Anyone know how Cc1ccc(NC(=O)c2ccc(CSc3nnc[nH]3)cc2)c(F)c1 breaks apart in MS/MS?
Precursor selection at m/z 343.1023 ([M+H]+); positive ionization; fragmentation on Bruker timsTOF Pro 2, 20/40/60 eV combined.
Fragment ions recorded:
89.0391 (36) [C7H5+]
90.0467 (88)
118.0417 (95)
121.0114 (7)
149.0061 (30) [C8H5OS+]
194.0979 (4)
199.0912 (3)
214.1036 (31) [C14H13FN+]
218.0388 (87) [C10H8N3OS+]
242.0982 (100) [C15H13FNO+]
343.1023 (6) [C17H16FN4OS+]
